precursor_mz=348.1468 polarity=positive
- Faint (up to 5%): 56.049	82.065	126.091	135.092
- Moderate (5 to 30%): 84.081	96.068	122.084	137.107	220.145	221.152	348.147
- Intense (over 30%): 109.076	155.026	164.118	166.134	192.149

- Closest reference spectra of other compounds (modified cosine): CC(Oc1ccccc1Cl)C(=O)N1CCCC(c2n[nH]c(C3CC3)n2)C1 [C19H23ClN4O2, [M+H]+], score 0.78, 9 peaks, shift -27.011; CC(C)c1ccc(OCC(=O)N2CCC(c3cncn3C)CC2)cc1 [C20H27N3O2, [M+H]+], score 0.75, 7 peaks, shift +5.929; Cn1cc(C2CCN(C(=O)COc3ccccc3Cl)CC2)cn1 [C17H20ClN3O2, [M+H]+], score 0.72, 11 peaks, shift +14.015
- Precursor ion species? [M+H]+
- Formula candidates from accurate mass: C14H20F3N5S (+1.1 ppm), C18H22ClN3O2 (-1.5 ppm), C10H19FN9O2P (+3.4 ppm); 31 CHNOPSFCl formulas within 5 ppm
- Elemental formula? C18H22ClN3O2
- Top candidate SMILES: CC(Oc1ccccc1Cl)C(=O)N1CCC(c2ccnn2C)CC1
- Instrument: Orbitrap ID-X
- Energy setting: 30% (normalized)
